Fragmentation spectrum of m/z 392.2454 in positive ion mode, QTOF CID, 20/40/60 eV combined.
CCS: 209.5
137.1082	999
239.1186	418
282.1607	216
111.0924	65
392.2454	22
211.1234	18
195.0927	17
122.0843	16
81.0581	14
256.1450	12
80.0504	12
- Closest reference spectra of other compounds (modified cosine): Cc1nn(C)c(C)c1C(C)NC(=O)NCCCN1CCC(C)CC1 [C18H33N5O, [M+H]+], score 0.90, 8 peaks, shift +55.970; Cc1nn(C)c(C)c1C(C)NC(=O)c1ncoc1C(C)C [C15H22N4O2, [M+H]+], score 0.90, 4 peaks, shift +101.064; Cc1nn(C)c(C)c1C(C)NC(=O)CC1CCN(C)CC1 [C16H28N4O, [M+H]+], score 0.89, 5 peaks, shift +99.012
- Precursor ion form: [M+H]+
- Calculate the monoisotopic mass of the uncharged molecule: 391.2372
- Candidate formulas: C23H29N5O (+2.3 ppm), C18H29F4N5 (+5.7 ppm), C20H35F2NO2S (+6.3 ppm), C21H39Cl2NO (-7.0 ppm); 33 CHNOPSFCl formulas within 10 ppm
- What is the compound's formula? C23H29N5O
- Ion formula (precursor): C23H30N5O+
- Deduced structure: Cc1nn(C)c(C)c1C(C)NC(=O)c1nn(-c2ccccc2)c2c1CCCCC2
